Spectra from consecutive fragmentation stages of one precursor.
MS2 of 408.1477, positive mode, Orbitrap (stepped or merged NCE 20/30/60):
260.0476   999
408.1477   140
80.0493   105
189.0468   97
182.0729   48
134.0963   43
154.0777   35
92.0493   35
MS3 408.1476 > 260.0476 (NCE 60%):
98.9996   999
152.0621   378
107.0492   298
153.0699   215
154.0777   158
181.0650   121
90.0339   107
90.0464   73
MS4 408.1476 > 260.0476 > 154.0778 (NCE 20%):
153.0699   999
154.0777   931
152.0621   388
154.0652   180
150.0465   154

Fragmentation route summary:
C23H23ClN3O2+ -(C9H12N2)-> C14H11ClNO2+
- Precursor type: [M+H]+
- Proposed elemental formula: C23H22ClN3O2
- SMILES: NC(=O)c1ccc(Oc2ccc(CN3CCCC3c3cccnc3)cc2)c(Cl)c1
